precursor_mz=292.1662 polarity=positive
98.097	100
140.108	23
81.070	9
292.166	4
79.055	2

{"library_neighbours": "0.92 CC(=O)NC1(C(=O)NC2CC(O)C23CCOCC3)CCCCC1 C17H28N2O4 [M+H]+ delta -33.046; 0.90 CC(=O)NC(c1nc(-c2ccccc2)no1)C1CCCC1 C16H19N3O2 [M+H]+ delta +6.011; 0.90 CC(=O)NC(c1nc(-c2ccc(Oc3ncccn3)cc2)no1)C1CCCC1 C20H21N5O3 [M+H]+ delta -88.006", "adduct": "[M+H-CH3OH]+", "candidate_formulas": "C16H25N3O4 (+2.0 ppm), C14H30NO5P (-3.2 ppm), C14H24F3N3O2 (+9.5 ppm); 23 CHNOPSFCl formulas within 10 ppm", "formula": "C16H25N3O4", "fragments": "140.108 C8H14NO+; 98.097 C6H12N+; 81.070 C6H9+", "groups": "amide, methoxy", "smiles": "COC1(c2nc(C3(NC(C)=O)CCCCC3)no2)CCOCC1", "name": "N-{1-[5-(4-methoxyoxan-4-yl)-1,2,4-oxadiazol-3-yl]cyclohexyl}acetamide", "instrument": "Bruker timsTOF Pro 2", "collision_energy": "20/40/60 eV combined", "ccs": "162.9"}
